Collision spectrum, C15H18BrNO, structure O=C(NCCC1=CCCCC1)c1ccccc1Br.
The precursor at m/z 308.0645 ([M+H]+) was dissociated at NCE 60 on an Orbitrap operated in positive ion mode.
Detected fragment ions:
Weak [below 5%]:
44.0129 [CH2NO+] 81.0695 [C6H9+] 156.9643 [C6H6Br+]
Medium [5-30%]:
94.0409 [C6H6O+] 109.1007 [C8H13+] 199.9702 [C7H7BrNO+]
Strong [above 30% of base peak]:
67.0538 [C5H7+] 182.9437 [C7H4BrO+]
